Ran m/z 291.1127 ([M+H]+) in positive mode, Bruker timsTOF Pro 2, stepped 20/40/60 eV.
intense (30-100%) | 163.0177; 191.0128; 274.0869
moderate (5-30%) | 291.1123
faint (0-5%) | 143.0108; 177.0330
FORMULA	C13H14F4N2O
GROUPS	amide, primary amine, benzene ring, pyrrolidine, trifluoromethyl, aryl fluoride
SMILES	NCC1CCCN1C(=O)c1cccc(C(F)(F)F)c1F
NAME	1-{1-[2-fluoro-3-(trifluoromethyl)benzoyl]pyrrolidin-2-yl}methanamine
